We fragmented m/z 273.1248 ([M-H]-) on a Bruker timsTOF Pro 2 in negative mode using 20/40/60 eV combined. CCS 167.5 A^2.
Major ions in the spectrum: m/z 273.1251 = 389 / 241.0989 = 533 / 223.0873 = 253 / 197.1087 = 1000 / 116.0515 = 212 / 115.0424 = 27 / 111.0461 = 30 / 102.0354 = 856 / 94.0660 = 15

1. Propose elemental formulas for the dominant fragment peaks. 241.0989 C14H13N2O2-; 223.0873 C14H11N2O-; 197.1087 C13H13N2-; 116.0515 C8H6N-; 102.0354 C7H4N-
2. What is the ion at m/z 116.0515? C8H6N-
3. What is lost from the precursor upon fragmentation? CH4O (methanol) to 241.0989
4. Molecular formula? C15H18N2O3
5. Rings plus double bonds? 8
6. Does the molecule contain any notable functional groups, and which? carboxylic acid, methoxy, tertiary amine, nitrile, benzene ring, pyrrolidine
7. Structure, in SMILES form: O=C(O)C1(COC)CCCN1Cc1ccc(C#N)cc1
8. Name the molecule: 1-[(4-cyanophenyl)methyl]-2-(methoxymethyl)pyrrolidine-2-carboxylic acid
